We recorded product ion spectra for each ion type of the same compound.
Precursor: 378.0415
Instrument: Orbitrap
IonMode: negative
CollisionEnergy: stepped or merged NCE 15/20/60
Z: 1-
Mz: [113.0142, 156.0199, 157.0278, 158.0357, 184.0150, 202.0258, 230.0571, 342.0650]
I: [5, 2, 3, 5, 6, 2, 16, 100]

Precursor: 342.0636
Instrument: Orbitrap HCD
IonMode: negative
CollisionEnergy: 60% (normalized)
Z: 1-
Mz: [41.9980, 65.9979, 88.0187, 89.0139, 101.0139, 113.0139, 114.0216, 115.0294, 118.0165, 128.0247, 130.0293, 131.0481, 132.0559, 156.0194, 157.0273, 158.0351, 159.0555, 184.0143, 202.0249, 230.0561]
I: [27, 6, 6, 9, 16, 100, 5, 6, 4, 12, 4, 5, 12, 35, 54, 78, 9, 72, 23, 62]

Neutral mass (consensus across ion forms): 343.0721 from 378.0415 as [M+Cl]-, 343.0709 from 342.0636 as [M-H]-
1. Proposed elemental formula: C17H14ClN3O3
2. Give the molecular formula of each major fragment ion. from the [M+Cl]- precursor, 342.0650 C17H13ClN3O3-, 230.0571 C11H8N3O3-, 184.0150 C9H2N3O2-, 158.0357 C8H4N3O-, 113.0142 C7HN2-
3. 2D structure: CCOC(=O)c1cnn2ccc(NC(=O)c3ccccc3Cl)cc12
